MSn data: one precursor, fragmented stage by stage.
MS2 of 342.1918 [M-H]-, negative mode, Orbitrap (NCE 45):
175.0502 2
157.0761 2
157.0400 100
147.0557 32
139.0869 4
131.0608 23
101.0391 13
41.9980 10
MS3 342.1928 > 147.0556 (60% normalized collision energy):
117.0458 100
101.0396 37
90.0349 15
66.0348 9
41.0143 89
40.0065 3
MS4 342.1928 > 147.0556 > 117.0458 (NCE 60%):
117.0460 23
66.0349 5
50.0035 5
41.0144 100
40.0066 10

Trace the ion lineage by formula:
C18H24N5O2- -(C10H17N3O)-> C8H7N2O- -(CH2O)-> C7H5N2-
Provide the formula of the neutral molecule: C18H25N5O2. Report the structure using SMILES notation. CN(C)C(=O)N1CCN(C(=O)Cc2[nH]nc3ccccc23)C(C)(C)C1.
